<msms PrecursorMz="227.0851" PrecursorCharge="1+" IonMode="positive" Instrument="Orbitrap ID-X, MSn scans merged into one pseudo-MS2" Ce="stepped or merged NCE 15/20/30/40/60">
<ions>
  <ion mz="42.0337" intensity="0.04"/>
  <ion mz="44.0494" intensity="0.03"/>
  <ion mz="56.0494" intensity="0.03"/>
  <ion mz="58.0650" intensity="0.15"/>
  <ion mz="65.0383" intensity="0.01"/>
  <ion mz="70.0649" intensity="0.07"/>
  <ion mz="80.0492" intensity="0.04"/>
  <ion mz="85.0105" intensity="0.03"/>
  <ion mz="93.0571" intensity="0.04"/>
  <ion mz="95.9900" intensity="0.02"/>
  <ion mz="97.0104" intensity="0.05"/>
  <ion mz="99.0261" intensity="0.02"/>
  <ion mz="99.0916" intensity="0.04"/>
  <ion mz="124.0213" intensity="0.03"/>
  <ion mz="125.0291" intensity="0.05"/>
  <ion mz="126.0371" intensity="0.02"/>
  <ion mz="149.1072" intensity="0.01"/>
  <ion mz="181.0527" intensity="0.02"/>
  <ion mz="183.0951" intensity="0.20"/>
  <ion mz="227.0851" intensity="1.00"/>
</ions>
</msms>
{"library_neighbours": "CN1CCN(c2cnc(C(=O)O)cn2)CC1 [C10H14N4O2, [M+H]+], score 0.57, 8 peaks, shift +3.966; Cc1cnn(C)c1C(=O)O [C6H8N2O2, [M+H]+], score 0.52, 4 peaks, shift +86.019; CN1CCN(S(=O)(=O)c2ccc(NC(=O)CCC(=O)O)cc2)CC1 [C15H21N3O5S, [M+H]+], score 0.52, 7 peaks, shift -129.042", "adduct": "[M+H]+", "candidate_formulas": "C10H14N2O2S (+1.0 ppm), C10H11F5 (-1.2 ppm), C18H10 (-1.9 ppm); 8 CHNOPSFCl formulas within 5 ppm", "formula": "C10H14N2O2S", "smiles": "CN1CCN(c2ccc(C(=O)O)s2)CC1"}
